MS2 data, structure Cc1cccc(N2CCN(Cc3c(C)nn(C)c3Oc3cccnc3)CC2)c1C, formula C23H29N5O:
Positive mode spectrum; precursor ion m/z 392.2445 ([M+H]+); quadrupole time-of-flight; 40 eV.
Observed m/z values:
202.099 (999)(C11H12N3O+) 131.074 (175)(C9H9N+)
175.087 (91)(C10H11N2O+) 159.068 (57)
130.066 (51)(C9H8N+) 161.072 (44)(C9H9N2O+)
158.061 (30)
Collision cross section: 198.5
